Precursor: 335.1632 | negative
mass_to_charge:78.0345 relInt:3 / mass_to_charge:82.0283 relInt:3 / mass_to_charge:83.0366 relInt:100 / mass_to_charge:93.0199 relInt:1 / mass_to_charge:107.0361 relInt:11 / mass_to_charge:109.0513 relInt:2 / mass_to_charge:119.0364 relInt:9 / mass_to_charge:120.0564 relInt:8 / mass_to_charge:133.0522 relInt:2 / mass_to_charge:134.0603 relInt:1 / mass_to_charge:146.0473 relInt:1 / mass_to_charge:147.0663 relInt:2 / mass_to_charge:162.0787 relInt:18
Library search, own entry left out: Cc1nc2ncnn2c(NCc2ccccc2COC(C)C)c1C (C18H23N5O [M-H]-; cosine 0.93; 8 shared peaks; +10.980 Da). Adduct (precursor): [M-H]-. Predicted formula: C18H20N6O. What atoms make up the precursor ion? C18H19N6O-. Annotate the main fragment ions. 162.0787 C7H8N5-, 82.0283 C4H4NO-, 78.0345 C5H4N-. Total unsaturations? 12. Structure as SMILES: n12ncnc1nc(C)c(C)c2NC1CC(=O)N(Cc2ccccc2)C1. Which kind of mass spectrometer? Bruker timsTOF Pro 2. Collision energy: 60 eV. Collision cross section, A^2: 183.9.
